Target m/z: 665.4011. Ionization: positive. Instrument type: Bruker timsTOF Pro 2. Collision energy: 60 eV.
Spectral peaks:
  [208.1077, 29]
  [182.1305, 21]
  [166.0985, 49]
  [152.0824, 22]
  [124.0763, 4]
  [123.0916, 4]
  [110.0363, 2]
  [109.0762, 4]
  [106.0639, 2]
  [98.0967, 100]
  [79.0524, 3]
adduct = [2M+H]+
neutral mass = 332.1961
precursor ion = C32H49N12O4+
fragments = 208.1077 C10H14N3O2+, 182.1305 C9H16N3O+, 166.0985 C8H12N3O+, 152.0824 C7H10N3O+, 98.0967 C6H12N+
formula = C16H24N6O2
rdbe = 8
groups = urea, pyrazole
smiles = CCCn1cc(NC(=O)N2CCCCCC2c2noc(C)n2)cn1
name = 2-(5-methyl-1,2,4-oxadiazol-3-yl)-N-(1-propyl-1H-pyrazol-4-yl)azepane-1-carboxamide
